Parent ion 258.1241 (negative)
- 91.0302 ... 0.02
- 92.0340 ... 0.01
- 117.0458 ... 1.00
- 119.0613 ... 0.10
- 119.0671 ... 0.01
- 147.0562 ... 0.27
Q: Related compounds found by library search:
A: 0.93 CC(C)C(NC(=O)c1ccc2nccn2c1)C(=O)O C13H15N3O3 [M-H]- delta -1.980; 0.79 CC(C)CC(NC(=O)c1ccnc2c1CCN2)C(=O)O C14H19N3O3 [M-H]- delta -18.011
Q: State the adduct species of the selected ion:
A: [M-H]-
Q: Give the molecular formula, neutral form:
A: C14H17N3O2
Q: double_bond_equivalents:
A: 8
Q: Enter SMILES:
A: c1cnc2ccc(C(=O)NCC(O)C3CCC3)cn12
Q: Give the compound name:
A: N-(2-cyclobutyl-2-hydroxyethyl)imidazo[1,2-a]pyridine-6-carboxamide
Q: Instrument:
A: Bruker timsTOF Pro 2
Q: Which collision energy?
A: 40 eV
Q: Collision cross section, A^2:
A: 163.8
